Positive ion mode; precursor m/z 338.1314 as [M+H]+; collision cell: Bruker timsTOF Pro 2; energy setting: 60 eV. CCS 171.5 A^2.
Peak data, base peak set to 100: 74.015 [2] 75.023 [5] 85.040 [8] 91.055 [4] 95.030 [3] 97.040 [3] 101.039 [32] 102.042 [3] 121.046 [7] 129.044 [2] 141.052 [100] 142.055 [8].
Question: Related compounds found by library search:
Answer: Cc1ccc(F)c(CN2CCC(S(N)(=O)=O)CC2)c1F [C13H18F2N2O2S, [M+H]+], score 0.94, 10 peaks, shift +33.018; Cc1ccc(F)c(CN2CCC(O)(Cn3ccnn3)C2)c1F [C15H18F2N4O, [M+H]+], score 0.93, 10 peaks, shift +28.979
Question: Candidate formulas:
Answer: C16H17F2N3O3 (+1.0 ppm), C10H23Cl2F2N5O (-1.9 ppm), C8H21F2N5O5S (+2.9 ppm), C11H17F6N3O2 (+4.8 ppm), C11H23F3NO5P (-7.3 ppm); 61 CHNOPSFCl formulas within 10 ppm
Question: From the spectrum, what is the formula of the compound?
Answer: C16H17F2N3O3
Question: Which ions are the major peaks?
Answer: 141.052 C8H7F2+; 97.040 C4H5N2O+; 91.055 C7H7+; 85.040 C3H5N2O+
Question: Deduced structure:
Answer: Cc1cc(F)c(CC(=O)NC2COCC2Oc2cn[nH]c2)cc1F
